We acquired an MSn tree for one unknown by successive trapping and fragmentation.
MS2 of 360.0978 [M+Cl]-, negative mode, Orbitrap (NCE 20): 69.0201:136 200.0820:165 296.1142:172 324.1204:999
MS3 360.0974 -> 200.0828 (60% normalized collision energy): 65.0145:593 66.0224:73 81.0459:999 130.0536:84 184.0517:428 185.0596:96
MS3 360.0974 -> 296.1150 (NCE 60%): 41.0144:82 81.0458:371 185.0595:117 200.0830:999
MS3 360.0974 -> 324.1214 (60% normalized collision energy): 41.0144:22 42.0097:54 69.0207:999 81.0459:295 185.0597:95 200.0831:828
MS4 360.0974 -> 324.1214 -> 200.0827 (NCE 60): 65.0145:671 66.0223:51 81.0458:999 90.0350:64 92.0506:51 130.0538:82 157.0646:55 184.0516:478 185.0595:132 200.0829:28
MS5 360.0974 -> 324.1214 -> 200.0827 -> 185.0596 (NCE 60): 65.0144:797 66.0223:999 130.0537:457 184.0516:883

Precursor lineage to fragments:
C15H15ClN7O2- -(C4H5ClN4O)-> C11H10N3O-
C15H15ClN7O2- -(ClH)-> C15H14N7O2- -(C4H4N4O)-> C11H10N3O- -(CH3)-> C10H7N3O-
MolecularFormula: C15H15N7O2
Structural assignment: Cn1ccnc1C(=O)c1ccc(NC(=O)CCn2cnnn2)cc1
